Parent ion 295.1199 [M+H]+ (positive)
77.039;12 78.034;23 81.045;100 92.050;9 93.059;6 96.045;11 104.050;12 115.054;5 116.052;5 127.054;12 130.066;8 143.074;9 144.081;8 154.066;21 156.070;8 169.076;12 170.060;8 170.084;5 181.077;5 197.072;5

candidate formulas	C9H19F4N2O2P (+2.0 ppm), C14H19N2O3P (-2.4 ppm), C16H14N4O2 (+3.2 ppm), C11H12F2N8 (-9.1 ppm), C14H24Cl2O2 (-9.2 ppm); 33 CHNOPSFCl formulas within 10 ppm
formula	C16H14N4O2
precursor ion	C16H15N4O2+
diagnostic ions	77.039 = phenyl
smiles	O=C(Cn1cccn1)Nc1cccc(Oc2ccccn2)c1
name	2-(1H-pyrazol-1-yl)-N-[3-(pyridin-2-yloxy)phenyl]acetamide
instrument	Bruker timsTOF Pro 2
collision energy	60 eV
